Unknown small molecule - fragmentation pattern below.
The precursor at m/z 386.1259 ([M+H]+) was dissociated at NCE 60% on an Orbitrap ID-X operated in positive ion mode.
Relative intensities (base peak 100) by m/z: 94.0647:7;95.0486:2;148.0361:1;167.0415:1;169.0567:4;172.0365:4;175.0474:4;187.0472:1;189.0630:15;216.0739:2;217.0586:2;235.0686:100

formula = C16H18F3N5OS
smiles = C1CCn2c(C(F)(F)F)nc(C(=O)N3CCN(c4nccs4)CC3)c2C1
